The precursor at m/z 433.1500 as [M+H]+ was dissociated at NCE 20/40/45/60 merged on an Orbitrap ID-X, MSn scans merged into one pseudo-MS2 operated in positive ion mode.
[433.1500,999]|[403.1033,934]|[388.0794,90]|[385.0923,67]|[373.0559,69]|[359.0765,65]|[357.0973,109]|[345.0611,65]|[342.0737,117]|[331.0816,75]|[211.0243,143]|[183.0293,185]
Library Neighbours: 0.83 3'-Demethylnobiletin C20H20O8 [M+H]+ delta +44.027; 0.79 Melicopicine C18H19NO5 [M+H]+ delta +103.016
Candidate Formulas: C18H35Cl2O3PS (+1.3 ppm), C22H24O9 (+1.6 ppm), C16H25F5N4S2 (-3.1 ppm), C18H23F3N4O3S (-3.6 ppm); 111 CHNOPSFCl formulas within 5 ppm
Formula: C22H24O9
Fragments: 403.1033 C20H19O9+; 385.0923 C20H17O8+; 357.0973 C19H17O7+
Np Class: Shikimates and Phenylpropanoids; Flavonoids; Flavonols
Smiles: COc1cc(-c2oc3c(OC)c(OC)cc(OC)c3c(=O)c2OC)cc(OC)c1OC
Name: Hibiscetin heptamethyl ether
